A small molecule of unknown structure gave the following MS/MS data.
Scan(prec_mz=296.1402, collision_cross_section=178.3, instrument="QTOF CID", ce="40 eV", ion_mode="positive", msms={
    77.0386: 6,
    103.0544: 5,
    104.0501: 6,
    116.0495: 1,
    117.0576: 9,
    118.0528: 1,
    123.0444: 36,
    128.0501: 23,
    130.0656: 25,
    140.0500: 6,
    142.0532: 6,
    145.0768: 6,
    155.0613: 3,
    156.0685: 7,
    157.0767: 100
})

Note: [M+H]+ assumed; M = 296.1402 - 1.0073 = 295.1329 Da.
Mass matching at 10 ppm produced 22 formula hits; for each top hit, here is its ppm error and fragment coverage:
C14H18FN3O3 -1.0 ppm, 97%
C8H19FN7O2P +2.5 ppm, 95%
C17H17N3O2 +2.9 ppm, 100%
C14H21N3O2S -8.6 ppm, 97%
Best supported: C17H17N3O2, mass error +2.9 ppm, RDBE 11.
MS2 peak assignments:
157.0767 C10H9N2+, loss of C7H9NO2
156.0685 C10H8N2+, loss of C7H10NO2
145.0768 C9H9N2+, loss of C8H9NO2
142.0532 C9H6N2+, loss of C8H12NO2
128.0501 C9H6N+, loss of C8H12N2O2
123.0444 C7H7O2+, loss of C10H11N3
117.0576 C8H7N+, loss of C9H11N2O2
These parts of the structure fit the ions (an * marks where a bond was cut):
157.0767 *Cc1cnn(-c2ccccc2)c1
156.0685 *Cc1cnn(-c2ccccc2)c1
145.0768 *c1cnn(-c2ccccc2)c1
142.0532 *c1cnn(-c2ccccc2)c1
Structure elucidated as c1ccc(-n2cc(CNC(=O)c3ccc(CC)o3)cn2)cc1; its formula is C17H17N3O2.
